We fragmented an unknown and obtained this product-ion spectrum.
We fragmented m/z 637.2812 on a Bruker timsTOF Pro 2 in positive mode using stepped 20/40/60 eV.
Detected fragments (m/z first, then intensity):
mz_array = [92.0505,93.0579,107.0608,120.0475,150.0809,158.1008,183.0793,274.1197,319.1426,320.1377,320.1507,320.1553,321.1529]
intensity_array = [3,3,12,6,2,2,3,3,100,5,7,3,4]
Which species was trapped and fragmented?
[2M+H]+
Anyone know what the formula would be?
C20H18N2O2
Structure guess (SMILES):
O=C(COc1ccccc1-c1ccccc1)NCc1cccnc1
